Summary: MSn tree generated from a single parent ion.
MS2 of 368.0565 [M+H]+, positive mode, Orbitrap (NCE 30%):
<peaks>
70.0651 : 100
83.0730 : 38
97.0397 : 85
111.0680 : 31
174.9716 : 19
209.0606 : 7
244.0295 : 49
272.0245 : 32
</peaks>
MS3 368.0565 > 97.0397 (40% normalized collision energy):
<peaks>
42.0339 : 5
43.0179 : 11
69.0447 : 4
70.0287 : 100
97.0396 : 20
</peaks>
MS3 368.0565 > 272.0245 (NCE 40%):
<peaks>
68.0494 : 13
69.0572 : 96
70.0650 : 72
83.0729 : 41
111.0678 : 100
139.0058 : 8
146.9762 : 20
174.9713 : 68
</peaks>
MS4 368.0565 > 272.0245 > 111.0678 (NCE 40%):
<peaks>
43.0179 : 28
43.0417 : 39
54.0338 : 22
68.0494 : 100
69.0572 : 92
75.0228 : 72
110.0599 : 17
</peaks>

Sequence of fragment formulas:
C16H16Cl2N3O3+ -(C12H11Cl2NO2)-> C4H5N2O+
C16H16Cl2N3O3+ -(C4H4N2O)-> C12H12Cl2NO2+ -(C6H3Cl2O)-> C6H9NO+
{"formula": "C16H15Cl2N3O3", "smiles": "O=C(COc1ccc(Cl)cc1Cl)N1CCC(Oc2ccncn2)C1"}
